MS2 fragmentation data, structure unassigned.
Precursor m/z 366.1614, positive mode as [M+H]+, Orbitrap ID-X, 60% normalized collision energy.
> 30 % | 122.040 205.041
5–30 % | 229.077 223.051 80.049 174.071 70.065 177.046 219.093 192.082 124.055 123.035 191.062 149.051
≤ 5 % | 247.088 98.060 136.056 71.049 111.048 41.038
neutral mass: 365.1540
fragments: 229.077 C13H10FN2O+, 205.041 C10H6FN2O2+, 177.046 C9H6FN2O+
formula: C21H20FN3O2
rdbe: 13
groups: amide; benzene ring; pyrazole; aryl fluoride
smiles: CCCOc1cn(-c2ccc(F)cc2)nc1C(=O)N1CCc2ccccc21
